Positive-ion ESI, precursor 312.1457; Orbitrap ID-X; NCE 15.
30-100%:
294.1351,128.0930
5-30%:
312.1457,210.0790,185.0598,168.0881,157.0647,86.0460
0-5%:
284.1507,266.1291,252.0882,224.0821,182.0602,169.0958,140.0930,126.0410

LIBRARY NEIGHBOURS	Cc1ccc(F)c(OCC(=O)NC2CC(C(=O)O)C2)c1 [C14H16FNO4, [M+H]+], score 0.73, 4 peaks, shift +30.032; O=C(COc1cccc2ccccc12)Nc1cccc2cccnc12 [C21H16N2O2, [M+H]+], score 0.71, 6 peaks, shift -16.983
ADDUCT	[M+H]+
CANDIDATE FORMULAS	C16H17N5O2 (+0.6 ppm), C12H22FNO7 (+1.3 ppm), C11H20F3N5S (-2.3 ppm), C10H23Cl2N7 (-2.5 ppm), C13H21ClF3N3 (+2.6 ppm); 14 CHNOPSFCl formulas within 5 ppm
FORMULA	C16H17N5O2
GROUPS	amide, benzene ring
SMILES	CCCn1nnc(NC(=O)COc2ccc3ccccc3c2)n1
NAME	2-(2-naphthyloxy)-N-(2-propyl-2H-tetraazol-5-yl)acetamide
